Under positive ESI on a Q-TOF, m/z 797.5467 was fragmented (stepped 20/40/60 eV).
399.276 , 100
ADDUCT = [2M+H]+
FORMULA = C23H34N4O2
PRECURSOR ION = C46H69N8O4+
SMILES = Cn1c(C2CCCN2C(=O)C2CN(C(=O)C3CCCCC3)C2)nc2c1CCCC2
